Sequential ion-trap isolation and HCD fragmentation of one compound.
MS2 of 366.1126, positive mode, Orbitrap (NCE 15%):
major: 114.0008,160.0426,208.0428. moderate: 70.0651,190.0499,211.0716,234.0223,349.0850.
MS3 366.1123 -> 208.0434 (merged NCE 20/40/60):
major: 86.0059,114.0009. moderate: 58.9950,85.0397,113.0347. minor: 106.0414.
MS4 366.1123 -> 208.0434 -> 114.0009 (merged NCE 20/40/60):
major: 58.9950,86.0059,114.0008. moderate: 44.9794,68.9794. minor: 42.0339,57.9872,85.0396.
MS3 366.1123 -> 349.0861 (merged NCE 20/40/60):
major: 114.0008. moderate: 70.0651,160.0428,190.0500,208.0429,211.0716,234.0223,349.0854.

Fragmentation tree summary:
C16H20N3O5S+ -(C6H10N2O3)-> C10H10NO2S+ -(C6H6O)-> C4H4NOS+
C16H20N3O5S+ -(H3N)-> C16H17N2O5S+
1. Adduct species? [M+H]+
2. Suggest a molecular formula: C16H19N3O5S
3. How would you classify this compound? Organoheterocyclic compounds > Lactams > Beta lactams
4. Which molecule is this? amoxicillin
5. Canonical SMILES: CC1(C)SC2C(NC(=O)C(N)c3ccc(O)cc3)C(=O)N2C1C(=O)O
6. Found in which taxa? Podophyllum peltatum, Arundo donax
